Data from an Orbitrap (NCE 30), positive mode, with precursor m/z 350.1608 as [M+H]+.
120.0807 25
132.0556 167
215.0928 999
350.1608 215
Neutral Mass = 349.1539
Formula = C19H19N5O2
Fragments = 215.0928 C11H11N4O+
Smiles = Cc1ccccc1NC(=O)Cn1nc(-c2cccnc2)n(C2CC2)c1=O
